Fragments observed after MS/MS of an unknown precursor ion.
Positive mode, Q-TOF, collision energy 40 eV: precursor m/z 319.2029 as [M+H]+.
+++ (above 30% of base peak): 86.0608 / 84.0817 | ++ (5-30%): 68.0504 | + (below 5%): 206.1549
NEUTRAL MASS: 318.1943
PRECURSOR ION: C18H27N2O3+
FRAGMENTS: 206.1549 C13H20NO+; 86.0608 C4H8NO+; 84.0817 C5H10N+; 68.0504 C4H6N+
DIAGNOSTIC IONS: 84.0817 = tetrahydropyridinium (piperidine type)
FORMULA: C18H26N2O3
RDBE: 7
GROUPS: amide, alcohol, secondary amine, benzene ring, piperidine, pyrrolidine
SMILES: Cc1cccc(C)c1OC1CCN(C(=O)C2CC(O)CN2)CC1
